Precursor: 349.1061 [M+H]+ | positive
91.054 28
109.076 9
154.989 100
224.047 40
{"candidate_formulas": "C16H17ClN4O3 (-0.3 ppm), C16H16F4O4 (+1.0 ppm), C10H18F2N2O9 (+2.3 ppm), C21H16O5 (-2.7 ppm); 54 CHNOPSFCl formulas within 5 ppm", "formula": "C16H17ClN4O3", "fragments": "224.047 C11H11ClNO2+; 154.989 C7H4ClO2+", "groups": "amide; phenol; methoxy; benzene ring; piperazine; pyrimidine; aryl chloride", "smiles": "c1c(OC)ncnc1N1CCN(C(=O)c2cc(O)ccc2Cl)CC1", "instrument": "Orbitrap ID-X", "collision_energy": "NCE 45"}
